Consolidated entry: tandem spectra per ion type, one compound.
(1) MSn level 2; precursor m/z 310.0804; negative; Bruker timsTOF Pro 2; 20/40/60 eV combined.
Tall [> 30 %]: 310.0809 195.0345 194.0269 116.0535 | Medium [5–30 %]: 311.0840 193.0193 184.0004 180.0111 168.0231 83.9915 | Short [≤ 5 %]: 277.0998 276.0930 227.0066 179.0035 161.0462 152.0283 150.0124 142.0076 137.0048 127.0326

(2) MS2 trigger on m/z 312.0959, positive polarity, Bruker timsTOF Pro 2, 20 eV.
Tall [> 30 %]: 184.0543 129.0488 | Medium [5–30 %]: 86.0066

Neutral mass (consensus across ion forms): 311.0877 from 310.0804 as [M-H]-, 311.0886 from 312.0959 as [M+H]+
FORMULA: C12H17N5OS2
FRAGMENTS: from the [M+H]+ precursor, 184.0543 C7H10N3OS+; 129.0488 C5H9N2S+; 86.0066 C3H4NS+
SMILES: CN(Cc1nccs1)C(=O)Nc1nnc(C(C)(C)C)s1
